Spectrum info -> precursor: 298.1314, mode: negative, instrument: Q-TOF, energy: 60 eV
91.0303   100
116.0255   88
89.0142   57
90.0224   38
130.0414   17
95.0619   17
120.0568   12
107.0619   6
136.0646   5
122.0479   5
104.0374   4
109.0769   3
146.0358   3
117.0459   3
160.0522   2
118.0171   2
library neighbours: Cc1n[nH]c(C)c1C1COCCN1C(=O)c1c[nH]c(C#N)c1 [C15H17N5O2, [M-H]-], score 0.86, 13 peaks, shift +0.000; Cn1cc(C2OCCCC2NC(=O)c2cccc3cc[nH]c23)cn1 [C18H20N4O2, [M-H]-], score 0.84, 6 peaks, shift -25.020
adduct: [M-H]-
candidate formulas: C15H17N5O2 (+1.5 ppm), C11H25NO6S (-5.3 ppm), C9H19F2N5O4 (-6.1 ppm), C12H23F2NO3S (+6.7 ppm), C12H21N5O2S (-9.8 ppm); 25 CHNOPSFCl formulas within 10 ppm
formula: C15H17N5O2
precursor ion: C15H16N5O2-
fragments: 116.0255 C6H2N3-; 91.0303 C5H3N2-; 89.0142 C5HN2-
smiles: Cc1n[nH]c(C)c1C1COCCN1C(=O)c1ccc(C#N)[nH]1
